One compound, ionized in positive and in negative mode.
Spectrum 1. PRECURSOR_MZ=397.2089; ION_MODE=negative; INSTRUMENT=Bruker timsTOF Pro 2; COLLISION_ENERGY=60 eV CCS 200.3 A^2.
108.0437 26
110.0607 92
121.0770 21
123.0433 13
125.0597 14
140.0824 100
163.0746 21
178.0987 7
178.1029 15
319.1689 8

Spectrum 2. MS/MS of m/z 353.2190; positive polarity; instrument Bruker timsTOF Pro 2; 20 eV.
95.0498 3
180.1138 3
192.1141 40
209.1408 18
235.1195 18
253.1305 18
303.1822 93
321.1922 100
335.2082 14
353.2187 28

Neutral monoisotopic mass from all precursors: 352.2107 from 397.2089 as [M+HCOO]-, 352.2117 from 353.2190 as [M+H]+.
- From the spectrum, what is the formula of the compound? C17H28N4O4
- Peak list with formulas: from the [M+HCOO]- precursor, 163.0746 C10H11O2-, 140.0824 C6H10N3O-, 125.0597 C7H9O2-, 110.0607 C6H8NO-, 108.0437 C6H6NO-
- Structure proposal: C1(O)CC(c2nn(C)c(=O)n2C)CC1CNC(=O)CC1(OC)CCC1
